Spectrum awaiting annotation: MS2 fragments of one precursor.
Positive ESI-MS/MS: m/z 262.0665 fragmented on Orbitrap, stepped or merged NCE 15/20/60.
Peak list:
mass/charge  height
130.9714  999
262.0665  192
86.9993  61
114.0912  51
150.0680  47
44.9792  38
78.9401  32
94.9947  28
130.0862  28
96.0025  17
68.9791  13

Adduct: [M+H]+
Neutral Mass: 261.0590
Precursor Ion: C11H17ClNO2S+
Fragments: 130.9714 C5H4ClS+; 114.0912 C6H12NO+
Formula: C11H16ClNO2S
Rdbe: 4
Groups: carboxylic acid, tertiary amine, thiophene, aryl chloride
Smiles: c1cc(CN(CC)CCCC(=O)O)sc1Cl
